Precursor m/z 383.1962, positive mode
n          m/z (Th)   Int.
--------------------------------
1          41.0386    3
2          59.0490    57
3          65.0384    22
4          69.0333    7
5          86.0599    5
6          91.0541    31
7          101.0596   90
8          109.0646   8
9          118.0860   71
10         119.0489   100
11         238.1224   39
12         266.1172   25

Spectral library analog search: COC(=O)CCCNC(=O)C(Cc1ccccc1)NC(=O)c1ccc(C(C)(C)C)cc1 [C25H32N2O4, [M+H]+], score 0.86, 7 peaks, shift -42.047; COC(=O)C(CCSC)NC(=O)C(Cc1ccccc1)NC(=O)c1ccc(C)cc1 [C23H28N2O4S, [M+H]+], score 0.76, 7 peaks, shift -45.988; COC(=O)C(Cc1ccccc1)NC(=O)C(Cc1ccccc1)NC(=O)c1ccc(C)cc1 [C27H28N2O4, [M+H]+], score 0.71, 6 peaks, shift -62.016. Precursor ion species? [M+H]+. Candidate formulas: C20H28F2N2OS (-0.3 ppm), C22H26N2O4 (-0.9 ppm), C14H28ClFN6O3 (-1.6 ppm), C13H25F3N8S (+3.7 ppm); 34 CHNOPSFCl formulas within 5 ppm. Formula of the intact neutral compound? C22H26N2O4. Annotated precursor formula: C22H27N2O4+. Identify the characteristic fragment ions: 91.0541 = benzyl/tropylium. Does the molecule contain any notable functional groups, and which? ester, amide, methoxy, benzene ring. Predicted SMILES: COC(=O)CCCNC(=O)C(Cc1ccccc1)NC(=O)c1ccc(C)cc1. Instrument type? Orbitrap ID-X, MSn scans merged into one pseudo-MS2. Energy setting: stepped or merged NCE 15/20/40/60.
